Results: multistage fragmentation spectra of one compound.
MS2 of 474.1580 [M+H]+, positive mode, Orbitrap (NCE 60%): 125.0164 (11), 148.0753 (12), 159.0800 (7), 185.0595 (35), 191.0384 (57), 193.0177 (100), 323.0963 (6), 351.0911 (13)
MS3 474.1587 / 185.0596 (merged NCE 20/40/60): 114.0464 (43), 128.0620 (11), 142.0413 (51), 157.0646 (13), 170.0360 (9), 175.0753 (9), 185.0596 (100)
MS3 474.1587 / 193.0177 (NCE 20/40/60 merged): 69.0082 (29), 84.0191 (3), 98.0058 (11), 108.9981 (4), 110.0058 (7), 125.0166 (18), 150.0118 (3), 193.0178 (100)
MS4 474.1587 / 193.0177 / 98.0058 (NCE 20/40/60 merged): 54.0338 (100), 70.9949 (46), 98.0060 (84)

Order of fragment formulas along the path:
C25H24N5O3S+, minus C13H15N5OS gives C12H9O2+
formula	C25H23N5O3S
smiles	c1(NC(=O)C2=C(C)Nc3nc(-c4cccs4)nn3C2c2ccccc2OC)ccc(OC)cc1
